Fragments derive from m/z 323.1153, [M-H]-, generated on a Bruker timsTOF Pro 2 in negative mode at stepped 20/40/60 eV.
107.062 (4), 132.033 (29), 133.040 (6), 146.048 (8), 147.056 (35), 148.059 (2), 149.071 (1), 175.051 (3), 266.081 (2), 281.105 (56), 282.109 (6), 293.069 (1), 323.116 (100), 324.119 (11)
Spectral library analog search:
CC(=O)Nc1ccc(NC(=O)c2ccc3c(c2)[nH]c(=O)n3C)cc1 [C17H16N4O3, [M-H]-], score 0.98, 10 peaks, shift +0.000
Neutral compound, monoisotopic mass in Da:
324.1222
Candidate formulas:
C17H16N4O3 (+1.0 ppm), C10H22ClN6O2P (-1.4 ppm), C12H16F4N4O2 (+5.1 ppm), C9H21ClN8OS (-6.7 ppm), C12H22FN2O5P (-7.6 ppm); 51 CHNOPSFCl formulas within 10 ppm
Which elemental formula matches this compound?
C17H16N4O3
Total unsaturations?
12
Connectivity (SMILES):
CC(=O)Nc1cccc(NC(=O)c2ccc3c(c2)[nH]c(=O)n3C)c1
Name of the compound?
N-(3-acetamidophenyl)-1-methyl-2-oxo-2,3-dihydro-1H-1,3-benzodiazole-5-carboxamide
